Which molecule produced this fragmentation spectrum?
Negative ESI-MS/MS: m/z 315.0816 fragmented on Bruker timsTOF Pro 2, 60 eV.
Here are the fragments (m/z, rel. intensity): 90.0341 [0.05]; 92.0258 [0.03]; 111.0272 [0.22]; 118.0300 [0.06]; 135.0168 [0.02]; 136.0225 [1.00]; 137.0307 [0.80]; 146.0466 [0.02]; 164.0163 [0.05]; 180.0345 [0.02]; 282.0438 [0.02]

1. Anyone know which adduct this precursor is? [M-H]-
2. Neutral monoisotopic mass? 316.0882
3. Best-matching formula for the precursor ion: C16H15N2O3S-
4. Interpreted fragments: 137.0307 C7H7NS-, 136.0225 C7H6NS-, 118.0300 C7H4NO-
5. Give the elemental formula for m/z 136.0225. C7H6NS-
6. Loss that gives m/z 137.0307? C9H8NO3
7. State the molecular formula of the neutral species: C16H16N2O3S
8. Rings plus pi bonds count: 10
9. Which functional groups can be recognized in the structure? amide; methoxy; benzene ring; thiophene
10. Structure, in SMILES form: C(=O)(Nc1sc2c(c1C(N)=O)CCC2)c1cccc(OC)c1
11. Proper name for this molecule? 2-(3-methoxybenzamido)-4H,5H,6H-cyclopenta[b]thiophene-3-carboxamide
